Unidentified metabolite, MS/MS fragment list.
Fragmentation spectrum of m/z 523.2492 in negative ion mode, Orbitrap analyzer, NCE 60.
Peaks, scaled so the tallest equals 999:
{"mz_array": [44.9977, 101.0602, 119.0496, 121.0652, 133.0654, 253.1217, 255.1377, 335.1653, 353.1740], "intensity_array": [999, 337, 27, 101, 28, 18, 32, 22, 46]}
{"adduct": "[M+HCOO]-", "formula": "C27H36F2O5", "class": "Pregnane steroids", "smiles": "O=C(COC(=O)CCCC)C1C(C)CC2C3CC(F)C4=CC(=O)C=CC4(C)C3(F)C(O)CC21C", "name": "diflucortolone valerate"}
